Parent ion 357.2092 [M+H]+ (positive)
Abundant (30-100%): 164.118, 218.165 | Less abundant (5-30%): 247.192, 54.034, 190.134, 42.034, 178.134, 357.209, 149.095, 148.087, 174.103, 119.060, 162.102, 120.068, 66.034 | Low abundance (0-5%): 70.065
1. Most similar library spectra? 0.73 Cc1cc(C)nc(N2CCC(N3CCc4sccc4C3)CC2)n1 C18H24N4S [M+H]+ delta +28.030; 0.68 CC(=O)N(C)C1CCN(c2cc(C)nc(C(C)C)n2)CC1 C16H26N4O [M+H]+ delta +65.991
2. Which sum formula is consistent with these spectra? C17H26F2N4O2
3. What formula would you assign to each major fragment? 247.192 C14H23N4+; 218.165 C13H20N3+; 190.134 C11H16N3+; 178.134 C10H16N3+; 164.118 C9H14N3+; 149.095 C8H11N3+; 54.034 C3H4N+; 42.034 C2H4N+
4. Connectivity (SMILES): Cc1cc(N2CCC(N(C)C(=O)COC(F)F)CC2)nc(C(C)C)n1
5. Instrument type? Orbitrap ID-X, MSn scans merged into one pseudo-MS2
6. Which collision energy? NCE 20/40/60 merged
